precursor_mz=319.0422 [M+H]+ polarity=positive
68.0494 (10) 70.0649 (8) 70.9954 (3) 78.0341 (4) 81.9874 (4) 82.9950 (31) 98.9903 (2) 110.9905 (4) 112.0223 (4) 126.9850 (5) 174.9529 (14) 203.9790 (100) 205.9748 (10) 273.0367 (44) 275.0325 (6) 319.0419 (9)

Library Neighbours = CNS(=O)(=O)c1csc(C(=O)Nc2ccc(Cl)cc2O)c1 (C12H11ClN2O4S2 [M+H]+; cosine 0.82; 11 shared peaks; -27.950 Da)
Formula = C11H14N2O5S2
Precursor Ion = C11H15N2O5S2+
Groups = carboxylic acid; amide; sulfonamide; pyrrolidine; thiophene
Smiles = C(=O)(c1cc(S(=O)(=O)NC)cs1)N1CCCC1C(=O)O
Instrument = Bruker timsTOF Pro 2
Collision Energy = 20/40/60 eV combined
Ccs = 171.4
